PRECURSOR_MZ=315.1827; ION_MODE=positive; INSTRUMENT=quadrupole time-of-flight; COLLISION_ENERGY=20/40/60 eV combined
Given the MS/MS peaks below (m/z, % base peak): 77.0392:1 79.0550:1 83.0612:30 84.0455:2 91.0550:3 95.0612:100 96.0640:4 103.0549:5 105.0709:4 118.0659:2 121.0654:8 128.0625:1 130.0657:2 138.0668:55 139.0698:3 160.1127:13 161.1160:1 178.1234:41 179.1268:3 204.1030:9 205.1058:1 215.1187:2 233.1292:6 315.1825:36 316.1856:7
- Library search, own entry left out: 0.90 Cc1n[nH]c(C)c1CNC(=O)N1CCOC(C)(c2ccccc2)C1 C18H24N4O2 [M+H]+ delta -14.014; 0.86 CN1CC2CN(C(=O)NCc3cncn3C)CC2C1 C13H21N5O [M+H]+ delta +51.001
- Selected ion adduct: [M+H]+
- Formula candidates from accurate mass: C12H25F3N4S (+0.7 ppm), C17H22N4O2 (+3.7 ppm), C9H27ClN8S (-4.4 ppm), C17H30OS2 (+5.1 ppm), C12H20F2N8 (-7.9 ppm); 26 CHNOPSFCl formulas within 10 ppm
- Give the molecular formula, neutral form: C17H22N4O2
- Report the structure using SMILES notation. c1ccccc1C1CN(C(=O)NCc2cnn(C)c2)CC(C)O1
